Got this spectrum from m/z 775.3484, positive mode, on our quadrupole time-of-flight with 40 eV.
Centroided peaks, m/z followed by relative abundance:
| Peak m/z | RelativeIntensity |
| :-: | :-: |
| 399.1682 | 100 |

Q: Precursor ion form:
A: [2M+Na]+
Q: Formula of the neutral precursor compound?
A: C23H24N2O3
